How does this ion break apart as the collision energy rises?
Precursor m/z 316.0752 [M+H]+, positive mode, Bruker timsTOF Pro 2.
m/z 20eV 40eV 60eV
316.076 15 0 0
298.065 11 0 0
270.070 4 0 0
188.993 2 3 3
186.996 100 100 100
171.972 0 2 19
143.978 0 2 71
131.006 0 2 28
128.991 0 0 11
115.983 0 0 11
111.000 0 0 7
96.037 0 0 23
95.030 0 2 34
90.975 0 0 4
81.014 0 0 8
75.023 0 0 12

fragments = 298.065 C14H14ClFNO3+, 186.996 C8H5ClFO2+, 171.972 C7H2ClFO2+, 143.978 C6H2ClFO+, 131.006 C6H5ClF+, 128.991 C6H3ClF+, 115.983 C5H2ClF+, 96.037 C6H5F+
formula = C14H15ClFNO4
smiles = COc1cc(F)c(C(=O)N2CCCC(C(=O)O)C2)c(Cl)c1
